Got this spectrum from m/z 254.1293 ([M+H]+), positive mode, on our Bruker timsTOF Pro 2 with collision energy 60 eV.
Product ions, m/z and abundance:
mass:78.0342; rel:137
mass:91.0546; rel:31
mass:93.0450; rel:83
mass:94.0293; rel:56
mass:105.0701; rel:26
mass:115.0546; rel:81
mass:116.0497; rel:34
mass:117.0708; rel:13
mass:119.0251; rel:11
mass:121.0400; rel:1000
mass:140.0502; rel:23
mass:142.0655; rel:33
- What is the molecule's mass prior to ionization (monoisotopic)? 253.1215
- Formula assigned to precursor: C15H16N3O+
- Annotate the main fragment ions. 142.0655 C10H8N+, 121.0400 C6H5N2O+, 116.0497 C8H6N+, 115.0546 C9H7+, 93.0450 C5H5N2+, 91.0546 C7H7+, 78.0342 C5H4N+
- m/z 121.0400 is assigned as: C6H5N2O+
- Identify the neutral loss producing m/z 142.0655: C5H8N2O
- Is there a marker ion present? 91.0546 = benzyl/tropylium
- what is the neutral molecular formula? C15H15N3O
- Total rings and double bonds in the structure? 10
- Substructures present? urea, benzene ring, pyridine
- Assigned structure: O=C(Nc1cccnc1)N1CCc2ccccc2C1
